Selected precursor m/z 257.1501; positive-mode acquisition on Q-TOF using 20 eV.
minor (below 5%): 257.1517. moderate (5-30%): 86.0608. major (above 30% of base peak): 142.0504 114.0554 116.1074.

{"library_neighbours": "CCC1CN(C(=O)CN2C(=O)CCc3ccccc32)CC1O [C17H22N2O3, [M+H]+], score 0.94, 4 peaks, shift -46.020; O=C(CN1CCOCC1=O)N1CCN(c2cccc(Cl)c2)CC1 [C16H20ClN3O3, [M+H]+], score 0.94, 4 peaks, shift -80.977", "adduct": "[M+H]+", "neutral_mass": "256.1423", "candidate_formulas": "C12H20N2O4 (+2.0 ppm), C13H16N6 (-3.2 ppm), C15H19F3 (-4.1 ppm), C7H21ClN6O2 (+5.4 ppm), C12H20F4O (-8.6 ppm); 11 CHNOPSFCl formulas within 10 ppm", "formula": "C12H20N2O4", "smiles": "CC1CN(C(=O)CN2CCOCC2=O)CCCO1"}
